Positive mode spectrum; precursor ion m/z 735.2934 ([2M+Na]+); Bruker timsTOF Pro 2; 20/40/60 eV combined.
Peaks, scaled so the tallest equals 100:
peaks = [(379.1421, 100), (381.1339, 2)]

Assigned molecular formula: C15H24N4O4S. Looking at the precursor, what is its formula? C30H48N8NaO8S2+. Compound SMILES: Cc1cc(N2CCCC(NS(=O)(=O)C3CCOCC3)C2=O)n(C)n1.
